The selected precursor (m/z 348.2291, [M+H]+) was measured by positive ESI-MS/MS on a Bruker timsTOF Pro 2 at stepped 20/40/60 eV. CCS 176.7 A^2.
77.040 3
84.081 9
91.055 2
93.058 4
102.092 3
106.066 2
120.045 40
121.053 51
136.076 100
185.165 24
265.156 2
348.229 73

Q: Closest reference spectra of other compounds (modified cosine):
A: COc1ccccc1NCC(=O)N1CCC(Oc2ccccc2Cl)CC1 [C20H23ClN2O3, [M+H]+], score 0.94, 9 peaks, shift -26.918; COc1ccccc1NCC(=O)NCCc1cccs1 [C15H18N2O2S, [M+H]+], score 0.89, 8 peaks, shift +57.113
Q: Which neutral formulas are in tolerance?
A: C12H29N9OS (+0.7 ppm), C18H34ClNO3 (-2.6 ppm), C19H29N3O3 (+2.7 ppm), C16H33N3O3S (-7.0 ppm); 20 CHNOPSFCl formulas within 10 ppm
Q: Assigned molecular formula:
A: C19H29N3O3
Q: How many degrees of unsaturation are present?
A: 7
Q: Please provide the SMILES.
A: COc1ccccc1NCC(=O)N1CCC(N2CCOC(C)C2)CC1
Q: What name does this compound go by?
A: 2-[(2-methoxyphenyl)amino]-1-[4-(2-methylmorpholin-4-yl)piperidin-1-yl]ethan-1-one
